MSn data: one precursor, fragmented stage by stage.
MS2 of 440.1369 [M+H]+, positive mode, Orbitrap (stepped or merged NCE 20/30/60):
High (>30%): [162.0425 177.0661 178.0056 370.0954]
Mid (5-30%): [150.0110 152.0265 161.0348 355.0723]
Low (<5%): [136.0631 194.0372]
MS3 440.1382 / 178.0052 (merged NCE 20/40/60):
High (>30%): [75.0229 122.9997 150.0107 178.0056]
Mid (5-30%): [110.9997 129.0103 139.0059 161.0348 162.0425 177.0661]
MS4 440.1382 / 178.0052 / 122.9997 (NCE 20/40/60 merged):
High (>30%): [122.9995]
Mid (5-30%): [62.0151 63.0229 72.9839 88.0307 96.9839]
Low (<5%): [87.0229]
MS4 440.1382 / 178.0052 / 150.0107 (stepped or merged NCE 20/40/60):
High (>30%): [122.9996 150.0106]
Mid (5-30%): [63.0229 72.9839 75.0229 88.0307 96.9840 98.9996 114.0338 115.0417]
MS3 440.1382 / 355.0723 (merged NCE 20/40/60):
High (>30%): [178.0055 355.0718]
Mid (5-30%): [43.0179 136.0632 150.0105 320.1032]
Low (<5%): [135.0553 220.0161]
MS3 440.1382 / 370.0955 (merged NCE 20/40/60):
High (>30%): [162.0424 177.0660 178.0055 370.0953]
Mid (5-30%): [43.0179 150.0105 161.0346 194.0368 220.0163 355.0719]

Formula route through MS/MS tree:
C23H23ClN3O4+, minus C14H18N2O3 gives C9H5ClNO+, minus C2HNO gives C7H4Cl+
C23H23ClN3O4+, minus C14H18N2O3 gives C9H5ClNO+, minus CO gives C8H5ClN+
C23H23ClN3O4+, minus C4H6O gives C19H17ClN3O3+
Based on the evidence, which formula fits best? C23H22ClN3O4
Q: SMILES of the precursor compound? Cc1onc(-c2ccccc2Cl)c1C(=O)Nc1ccc2c(c1)OCC(C)(C)C(=O)N2C
